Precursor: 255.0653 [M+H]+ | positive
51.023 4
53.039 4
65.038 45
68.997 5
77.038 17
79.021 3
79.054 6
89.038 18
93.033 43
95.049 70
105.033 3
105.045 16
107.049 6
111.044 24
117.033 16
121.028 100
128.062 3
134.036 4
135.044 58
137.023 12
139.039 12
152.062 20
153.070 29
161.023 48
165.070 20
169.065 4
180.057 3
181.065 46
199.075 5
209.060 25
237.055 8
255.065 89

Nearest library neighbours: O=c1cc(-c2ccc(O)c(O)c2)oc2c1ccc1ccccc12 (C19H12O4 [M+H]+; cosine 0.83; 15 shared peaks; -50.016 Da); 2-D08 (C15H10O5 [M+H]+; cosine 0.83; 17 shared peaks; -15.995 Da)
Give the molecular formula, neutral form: C15H10O4
How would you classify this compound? Phenylpropanoids and polyketides > Flavonoids
Which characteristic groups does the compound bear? phenol, benzene ring
Structure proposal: Oc1cc(-c2cc(=O)c3ccccc3o2)ccc1O
Best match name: 3',4'-Dihydroxyflavone
Instrument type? Orbitrap ID-X
Which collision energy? 60% (normalized)
